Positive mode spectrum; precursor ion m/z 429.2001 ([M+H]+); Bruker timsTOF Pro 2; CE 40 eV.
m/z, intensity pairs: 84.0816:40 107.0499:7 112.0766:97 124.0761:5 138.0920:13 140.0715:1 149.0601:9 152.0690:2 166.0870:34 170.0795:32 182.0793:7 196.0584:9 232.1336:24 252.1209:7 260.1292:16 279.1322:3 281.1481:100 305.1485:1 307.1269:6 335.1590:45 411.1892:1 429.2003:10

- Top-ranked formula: C21H27F3N2O4
- Candidate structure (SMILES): O=C(CCOc1ccccc1)N1CCCC(C(=O)N2CCC(O)(C(F)(F)F)CC2)C1
